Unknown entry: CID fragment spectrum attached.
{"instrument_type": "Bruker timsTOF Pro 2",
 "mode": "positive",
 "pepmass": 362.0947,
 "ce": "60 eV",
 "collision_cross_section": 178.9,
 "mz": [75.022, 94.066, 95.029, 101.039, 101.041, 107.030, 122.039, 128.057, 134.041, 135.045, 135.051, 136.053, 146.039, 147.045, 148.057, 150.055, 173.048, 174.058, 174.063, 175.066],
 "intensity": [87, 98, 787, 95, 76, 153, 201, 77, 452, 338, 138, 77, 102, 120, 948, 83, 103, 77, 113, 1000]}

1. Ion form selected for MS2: [M+Na]+
2. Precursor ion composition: C15H18FN3NaO3S+
3. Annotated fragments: 175.066 C10H8FN2+, 95.029 C6H4F+, 75.022 C6H3+
4. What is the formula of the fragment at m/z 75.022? C6H3+
5. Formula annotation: C15H18FN3O3S
6. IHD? 8
7. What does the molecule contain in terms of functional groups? amide; benzene ring; pyrazole; aryl fluoride
8. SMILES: CCNC(=O)CCS(=O)(=O)Cc1ccn(-c2cccc(F)c2)n1
